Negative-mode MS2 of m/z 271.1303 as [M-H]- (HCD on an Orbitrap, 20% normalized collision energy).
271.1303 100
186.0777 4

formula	C13H16N6O
precursor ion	C13H15N6O-
groups	lactam; pyrrolidine; imidazole; pyrimidine
smiles	O=C1CCCN1C1CCN(c2ncnc3nc[nH]c23)C1
